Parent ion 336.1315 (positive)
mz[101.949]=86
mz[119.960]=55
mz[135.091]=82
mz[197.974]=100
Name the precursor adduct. [M+Na]+. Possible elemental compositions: C9H23N5O5S (+0.9 ppm), C17H19N3O3 (-1.2 ppm), C12H28ClN3S2 (+3.1 ppm), C10H25ClN5O2P (-3.7 ppm), C11H25Cl2N5O (-4.3 ppm); 18 CHNOPSFCl formulas within 5 ppm. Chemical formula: C17H19N3O3. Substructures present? amide; methoxy; benzene ring; pyridine. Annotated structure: c1ccc(OC)c(C(=O)NCCCNC(=O)c2ccccn2)c1. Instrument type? Orbitrap ID-X. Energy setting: NCE 45.
